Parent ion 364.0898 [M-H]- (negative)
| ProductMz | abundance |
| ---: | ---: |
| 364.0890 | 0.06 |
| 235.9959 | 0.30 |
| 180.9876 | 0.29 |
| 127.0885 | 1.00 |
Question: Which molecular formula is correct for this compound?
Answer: C17H20ClN3O2S
Question: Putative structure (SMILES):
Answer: Cc1c(CNC(=O)N2CCC(CC(N)=O)C2)sc2ccc(Cl)cc12
Question: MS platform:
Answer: Bruker timsTOF Pro 2
Question: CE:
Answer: 20/40/60 eV combined
Question: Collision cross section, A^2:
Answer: 189.4
